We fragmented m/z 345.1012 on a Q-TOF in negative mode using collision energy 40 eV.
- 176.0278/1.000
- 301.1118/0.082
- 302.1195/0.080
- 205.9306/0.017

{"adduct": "[M-H]-", "neutral_mass": "346.1084", "candidate_formulas": "C18H19ClN2O3 (+0.2 ppm), C14H20F2N4S2 (-3.7 ppm), C13H25ClF2N2S2 (-9.0 ppm); 89 CHNOPSFCl formulas within 10 ppm", "formula": "C18H19ClN2O3", "fragments": "301.1118 C17H18ClN2O-, 176.0278 C10H7ClN-", "name": "1-(6-chloro-2-methylquinoline-8-carbonyl)-6-methylpiperidine-3-carboxylic acid", "smiles": "Cc1ccc2cc(Cl)cc(C(=O)N3CC(C(=O)O)CCC3C)c2n1"}
